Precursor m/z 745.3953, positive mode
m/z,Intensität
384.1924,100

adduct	[2M+Na]+
formula	C20H23N7
instrument	Bruker timsTOF Pro 2
collision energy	20/40/60 eV combined
ccs	262.1
